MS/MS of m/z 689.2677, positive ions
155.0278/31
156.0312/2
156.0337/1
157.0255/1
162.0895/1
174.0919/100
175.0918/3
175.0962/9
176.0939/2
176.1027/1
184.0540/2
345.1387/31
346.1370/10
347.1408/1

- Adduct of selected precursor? [2M+H]+
- Write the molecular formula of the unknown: C17H20N4O2S
- Assigned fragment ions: 174.0919 C11H12NO+, 155.0278 C6H7N2OS+
- SMILES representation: CNc1snc(C)c1C(=O)NCc1ccc(N2CCCC2=O)cc1
- Instrument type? Bruker timsTOF Pro 2
- Energy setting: 40 eV
- Collision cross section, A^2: 253.0
